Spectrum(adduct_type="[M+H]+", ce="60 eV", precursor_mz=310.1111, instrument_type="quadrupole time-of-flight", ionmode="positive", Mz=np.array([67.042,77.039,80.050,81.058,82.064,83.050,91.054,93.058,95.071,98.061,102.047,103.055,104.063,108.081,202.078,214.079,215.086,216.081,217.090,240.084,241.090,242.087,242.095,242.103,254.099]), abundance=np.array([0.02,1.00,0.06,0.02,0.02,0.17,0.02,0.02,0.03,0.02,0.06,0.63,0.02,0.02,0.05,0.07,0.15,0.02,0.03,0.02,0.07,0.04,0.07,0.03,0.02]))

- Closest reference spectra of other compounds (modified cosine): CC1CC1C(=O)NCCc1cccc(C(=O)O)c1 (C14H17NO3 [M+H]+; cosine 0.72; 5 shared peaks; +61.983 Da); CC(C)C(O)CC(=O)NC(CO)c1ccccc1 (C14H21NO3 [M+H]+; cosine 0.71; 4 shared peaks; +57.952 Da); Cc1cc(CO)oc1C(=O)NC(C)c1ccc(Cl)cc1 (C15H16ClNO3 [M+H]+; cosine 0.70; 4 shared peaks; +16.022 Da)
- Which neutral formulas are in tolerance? C8H19N7O2S2 (-1.1 ppm), C15H19NO4S (+1.1 ppm), C12H20FNO5S (-2.6 ppm), C9H19ClF3N3O3 (-9.3 ppm); 43 CHNOPSFCl formulas within 10 ppm
- Provide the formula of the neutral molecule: C15H19NO4S
- Assign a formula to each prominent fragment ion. 103.055 C8H7+, 102.047 C8H6+, 83.050 C5H7O+, 80.050 C5H6N+, 77.039 C6H5+
- Which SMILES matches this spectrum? C=Cc1ccc(S(=O)(=O)N2CCOCC23CCOC3)cc1
